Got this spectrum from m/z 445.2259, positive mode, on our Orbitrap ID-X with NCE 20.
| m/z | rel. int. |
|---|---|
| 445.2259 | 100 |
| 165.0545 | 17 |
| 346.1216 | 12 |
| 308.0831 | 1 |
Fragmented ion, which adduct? [M+H]+. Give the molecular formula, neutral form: C23H32N4O3S. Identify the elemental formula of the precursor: C23H33N4O3S+. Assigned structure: COc1ccc(C(=O)N2CCN(c3nc(CN4CCC(C)CC4)cs3)CC2)c(OC)c1. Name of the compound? 1-(2,4-DIMETHOXYBENZOYL)-4-{4-[(4-METHYLPIPERIDIN-1-YL)METHYL]-1,3-THIAZOL-2-YL}PIPERAZINE.
